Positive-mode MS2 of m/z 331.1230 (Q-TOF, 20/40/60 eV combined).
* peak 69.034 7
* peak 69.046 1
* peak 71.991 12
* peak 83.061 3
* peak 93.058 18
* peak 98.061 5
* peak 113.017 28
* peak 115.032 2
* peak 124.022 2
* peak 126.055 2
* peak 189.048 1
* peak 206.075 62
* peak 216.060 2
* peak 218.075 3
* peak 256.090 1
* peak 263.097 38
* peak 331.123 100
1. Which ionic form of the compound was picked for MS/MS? [M+H]+
2. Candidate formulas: C16H18N4O2S (+2.0 ppm), C15H20ClFN2O3 (+3.3 ppm), C9H21ClFN6O2P (+6.4 ppm); 67 CHNOPSFCl formulas within 10 ppm
3. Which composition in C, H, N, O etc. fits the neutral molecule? C16H18N4O2S
4. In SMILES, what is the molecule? Cn1ccnc1Sc1ccc(NC(=O)CNC(=O)C2CC2)cc1
